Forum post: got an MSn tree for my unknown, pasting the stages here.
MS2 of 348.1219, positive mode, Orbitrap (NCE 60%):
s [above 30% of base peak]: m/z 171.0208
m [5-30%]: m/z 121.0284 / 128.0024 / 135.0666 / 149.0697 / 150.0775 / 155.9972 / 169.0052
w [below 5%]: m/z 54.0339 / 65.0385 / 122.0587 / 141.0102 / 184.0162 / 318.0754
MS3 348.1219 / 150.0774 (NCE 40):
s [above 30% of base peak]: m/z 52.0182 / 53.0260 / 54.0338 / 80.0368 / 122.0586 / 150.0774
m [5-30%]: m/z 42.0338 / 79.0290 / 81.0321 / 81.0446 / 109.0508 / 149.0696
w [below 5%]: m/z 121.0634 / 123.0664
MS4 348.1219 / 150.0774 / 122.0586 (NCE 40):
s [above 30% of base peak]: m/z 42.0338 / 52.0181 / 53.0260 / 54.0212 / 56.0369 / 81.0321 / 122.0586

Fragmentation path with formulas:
C16H19ClN5O2+, minus C10H11ClO2 gives C6H8N5+, minus CH2N gives C5H6N4+
1. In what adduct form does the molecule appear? [M+H]+
2. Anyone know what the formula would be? C16H18ClN5O2
3. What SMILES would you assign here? CCOc1c(Cl)cc(CNc2ccc3nc(C)nn3n2)cc1OC
